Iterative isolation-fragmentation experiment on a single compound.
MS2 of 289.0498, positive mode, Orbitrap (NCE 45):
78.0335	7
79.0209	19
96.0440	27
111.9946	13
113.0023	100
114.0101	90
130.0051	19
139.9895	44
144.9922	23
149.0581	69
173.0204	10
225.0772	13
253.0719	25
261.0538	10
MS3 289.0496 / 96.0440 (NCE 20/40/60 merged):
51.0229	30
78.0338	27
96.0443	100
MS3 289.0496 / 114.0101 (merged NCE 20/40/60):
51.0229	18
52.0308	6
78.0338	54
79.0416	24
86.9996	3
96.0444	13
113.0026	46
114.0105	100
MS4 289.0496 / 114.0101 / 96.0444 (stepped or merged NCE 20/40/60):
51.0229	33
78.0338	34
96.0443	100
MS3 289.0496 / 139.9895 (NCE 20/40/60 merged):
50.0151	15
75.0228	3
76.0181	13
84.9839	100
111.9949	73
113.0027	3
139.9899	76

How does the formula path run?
C13H10ClN4O2+, minus C8H5N3O2 gives C5H5ClN+
C13H10ClN4O2+, minus C7H7N3O gives C6H3ClNO+
adduct: [M+H]+
formula: C13H9ClN4O2
smiles: O=C(Nc1ccc2[nH]c(=O)[nH]c2c1)c1ccncc1Cl
